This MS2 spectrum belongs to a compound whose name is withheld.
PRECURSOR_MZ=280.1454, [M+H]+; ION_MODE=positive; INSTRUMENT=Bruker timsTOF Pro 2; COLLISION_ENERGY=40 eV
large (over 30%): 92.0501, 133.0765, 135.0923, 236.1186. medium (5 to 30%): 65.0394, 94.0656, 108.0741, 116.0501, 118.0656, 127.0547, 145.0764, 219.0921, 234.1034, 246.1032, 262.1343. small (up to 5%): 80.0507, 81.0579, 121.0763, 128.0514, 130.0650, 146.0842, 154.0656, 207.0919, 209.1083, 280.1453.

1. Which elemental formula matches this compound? C17H17N3O
2. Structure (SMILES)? Cc1cccc(N2CCOC(c3cccc(C#N)c3)C2)n1
